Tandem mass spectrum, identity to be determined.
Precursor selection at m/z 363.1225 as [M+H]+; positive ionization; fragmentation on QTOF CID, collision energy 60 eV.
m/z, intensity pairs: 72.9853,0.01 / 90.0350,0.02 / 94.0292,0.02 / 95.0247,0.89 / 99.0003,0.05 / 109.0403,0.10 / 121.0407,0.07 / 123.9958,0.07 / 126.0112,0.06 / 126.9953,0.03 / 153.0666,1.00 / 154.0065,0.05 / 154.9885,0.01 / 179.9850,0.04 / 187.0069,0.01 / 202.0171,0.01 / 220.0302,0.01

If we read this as [M+H]+, the neutral should be 363.1225 - 1.0073 = 362.1152 Da.
118 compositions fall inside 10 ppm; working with C17H19ClN4O3 (+1.8 ppm; RDBE 10).
Reading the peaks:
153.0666 C7H9N2O2+, loss of C10H11ClN2O
126.0112 C6H5ClN+, loss of C11H15N3O3
123.9958 C6H3ClN+, loss of C11H17N3O3
109.0403 C5H5N2O+, loss of C12H15ClN2O2
95.0247 C4H3N2O+, loss of C13H17ClN2O2
Which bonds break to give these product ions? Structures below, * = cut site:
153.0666 *C(=O)c1cnn(CCOC)c1
126.0112 *Nc1ccc(Cl)c(*)c1
123.9958 *Nc1ccc(Cl)c(*)c1
95.0247 *C(=O)c1cnn(*)c1
The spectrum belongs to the C17H19ClN4O3 compound COCCn1cc(C(=O)Nc2ccc(Cl)c(C(=O)NC3CC3)c2)cn1.
